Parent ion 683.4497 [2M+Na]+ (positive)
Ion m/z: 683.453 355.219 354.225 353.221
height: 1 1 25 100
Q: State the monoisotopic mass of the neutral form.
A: 330.2307
Q: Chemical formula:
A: C20H30N2O2
Q: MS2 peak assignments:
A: 353.221 C20H30N2NaO2+
Q: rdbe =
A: 7
Q: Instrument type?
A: Bruker timsTOF Pro 2
Q: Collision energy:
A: 20 eV
Q: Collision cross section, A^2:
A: 276.4
